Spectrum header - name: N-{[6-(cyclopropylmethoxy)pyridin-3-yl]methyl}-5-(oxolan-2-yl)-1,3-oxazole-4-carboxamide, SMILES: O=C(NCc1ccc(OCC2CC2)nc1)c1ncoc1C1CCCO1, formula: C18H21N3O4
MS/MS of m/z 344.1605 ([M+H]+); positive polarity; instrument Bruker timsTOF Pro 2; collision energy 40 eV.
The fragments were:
166.0505	1.00
108.0448	0.77
183.0771	0.32
120.0449	0.19
148.0399	0.17
138.0555	0.13
80.0504	0.05
93.0341	0.04
184.0743	0.04
165.0666	0.03
136.0399	0.03
162.0917	0.02
96.0084	0.02
CCS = 190.8
